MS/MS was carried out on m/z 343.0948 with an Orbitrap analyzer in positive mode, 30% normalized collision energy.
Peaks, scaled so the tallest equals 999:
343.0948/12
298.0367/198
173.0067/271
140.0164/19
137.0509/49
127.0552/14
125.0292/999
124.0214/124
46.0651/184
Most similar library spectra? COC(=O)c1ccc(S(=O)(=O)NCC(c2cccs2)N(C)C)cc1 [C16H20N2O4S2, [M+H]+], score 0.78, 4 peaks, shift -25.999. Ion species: [M+H]+. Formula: C15H19FN2O2S2. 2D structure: Cc1cc(S(=O)(=O)NCC(c2ccsc2)N(C)C)ccc1F.
